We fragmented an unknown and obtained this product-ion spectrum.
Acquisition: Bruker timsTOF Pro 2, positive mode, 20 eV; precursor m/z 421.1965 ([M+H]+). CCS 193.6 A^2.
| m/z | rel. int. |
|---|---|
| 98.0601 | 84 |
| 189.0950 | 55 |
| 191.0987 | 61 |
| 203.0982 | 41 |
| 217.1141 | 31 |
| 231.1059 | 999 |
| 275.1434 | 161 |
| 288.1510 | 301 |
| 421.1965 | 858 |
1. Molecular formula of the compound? C20H23F3N6O
2. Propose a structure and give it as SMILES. Cc1nn(-c2ccccc2F)c(C)c1C1COCCN1Cc1ncnn1CC(F)F
